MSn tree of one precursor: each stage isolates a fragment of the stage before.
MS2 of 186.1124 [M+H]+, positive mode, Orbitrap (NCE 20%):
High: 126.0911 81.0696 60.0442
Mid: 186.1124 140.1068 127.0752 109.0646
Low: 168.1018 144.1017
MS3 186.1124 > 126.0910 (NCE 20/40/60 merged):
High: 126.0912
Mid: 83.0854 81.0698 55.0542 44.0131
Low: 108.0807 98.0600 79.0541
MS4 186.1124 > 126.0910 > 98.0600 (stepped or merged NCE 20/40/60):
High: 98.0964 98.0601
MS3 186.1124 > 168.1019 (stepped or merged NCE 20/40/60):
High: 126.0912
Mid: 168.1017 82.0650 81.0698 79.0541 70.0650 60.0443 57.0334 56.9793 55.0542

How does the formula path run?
C9H16NO3+ -(C2H4O2)-> C7H12NO+ -(C2H4)-> C5H8NO+
C9H16NO3+ -(H2O)-> C9H14NO2+
Formula: C9H15NO3
Smiles: CC(=O)NC1CCC(C(=O)O)CC1
